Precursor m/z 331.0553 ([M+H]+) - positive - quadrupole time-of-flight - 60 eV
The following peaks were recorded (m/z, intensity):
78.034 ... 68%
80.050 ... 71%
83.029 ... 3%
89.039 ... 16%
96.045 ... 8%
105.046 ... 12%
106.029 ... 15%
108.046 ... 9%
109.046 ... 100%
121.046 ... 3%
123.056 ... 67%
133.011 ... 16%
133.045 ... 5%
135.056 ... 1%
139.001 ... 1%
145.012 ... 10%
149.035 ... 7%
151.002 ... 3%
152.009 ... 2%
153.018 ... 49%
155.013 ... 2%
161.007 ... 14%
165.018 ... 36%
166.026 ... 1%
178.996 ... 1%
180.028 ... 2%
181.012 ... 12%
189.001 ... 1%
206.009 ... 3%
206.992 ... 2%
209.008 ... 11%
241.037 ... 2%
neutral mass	330.0474
precursor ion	C16H12FN2O3S+
fragments	209.008 C10H6FO2S+; 181.012 C9H6FOS+; 165.018 C9H6FS+; 153.018 C8H6FS+; 109.046 C7H6F+; 106.029 C6H4NO+; 80.050 C5H6N+; 78.034 C5H4N+
diagnostic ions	109.046 = fluorobenzyl
formula	C16H11FN2O3S
rdbe	12
groups	carboxylic acid, amide, benzene ring, pyridine, thiophene, aryl fluoride
smiles	c1ccc(C(=O)NCc2c(C(=O)O)sc3cccc(F)c23)cn1
